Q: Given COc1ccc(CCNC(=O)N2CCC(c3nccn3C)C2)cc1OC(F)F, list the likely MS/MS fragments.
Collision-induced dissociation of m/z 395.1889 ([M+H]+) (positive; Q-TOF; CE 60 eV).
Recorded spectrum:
81.046,7  83.061,12[C4H7N2+]  94.066,4  95.061,29[C5H7N2+]  96.069,21[C5H8N2+]  107.061,21[C6H7N2+]  109.077,8[C6H9N2+]  118.053,3  119.061,17  120.069,40[C7H8N2+]  121.076,21[C7H9N2+]  122.084,25[C7H10N2+]  123.092,46[C7H11N2+]  133.077,71[C8H9N2+]  135.092,100[C8H11N2+]  151.076,4  152.119,8  178.098,44
